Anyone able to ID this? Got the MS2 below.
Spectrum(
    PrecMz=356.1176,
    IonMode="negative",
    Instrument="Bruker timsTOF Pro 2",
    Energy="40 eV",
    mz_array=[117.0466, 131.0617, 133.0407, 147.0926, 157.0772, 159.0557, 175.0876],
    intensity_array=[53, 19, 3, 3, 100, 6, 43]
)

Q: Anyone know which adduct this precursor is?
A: [M-H]-
Q: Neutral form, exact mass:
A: 357.1244
Q: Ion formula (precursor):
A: C19H19ClN3O2-
Q: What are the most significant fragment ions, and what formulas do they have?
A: 175.0876 C10H11N2O-; 159.0557 C9H7N2O-; 157.0772 C10H9N2-; 133.0407 C7H5N2O-; 131.0617 C8H7N2-; 117.0466 C7H5N2-
Q: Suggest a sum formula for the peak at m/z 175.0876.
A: C10H11N2O-
Q: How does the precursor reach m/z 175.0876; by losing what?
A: C9H8ClNO
Q: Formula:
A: C19H20ClN3O2
Q: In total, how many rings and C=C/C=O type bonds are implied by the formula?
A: 11
Q: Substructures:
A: amide, lactam, aniline nitrogen, benzene ring, aryl chloride
Q: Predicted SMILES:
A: c1c(Cl)ccc(C)c1NCC(=O)N1c2ccccc2NC(=O)C1(C)C
